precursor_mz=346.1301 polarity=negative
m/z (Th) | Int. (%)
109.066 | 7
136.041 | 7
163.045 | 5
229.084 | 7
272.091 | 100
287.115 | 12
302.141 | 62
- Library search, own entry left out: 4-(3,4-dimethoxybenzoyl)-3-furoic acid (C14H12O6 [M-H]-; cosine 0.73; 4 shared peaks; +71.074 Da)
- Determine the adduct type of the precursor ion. [M-H]-
- Which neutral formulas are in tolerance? C14H18ClN9 (0.0 ppm), C18H21NO6 (+1.4 ppm), C16H26FNO2S2 (-4.4 ppm), C11H26NO9P (+8.2 ppm), C10H22FN3O9 (+9.7 ppm); 65 CHNOPSFCl formulas within 10 ppm
- Elemental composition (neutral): C18H21NO6
- Rings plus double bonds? 9
- Structure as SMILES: CCc1cc(C)c(C(=O)NC(C(=O)O)c2ccc(OC)cc2OC)o1
- What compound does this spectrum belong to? 2-(2,4-dimethoxyphenyl)-2-[(5-ethyl-3-methylfuran-2-yl)formamido]acetic acid
- MS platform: Bruker timsTOF Pro 2
- Which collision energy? 20/40/60 eV combined
- Collision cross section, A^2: 185.1
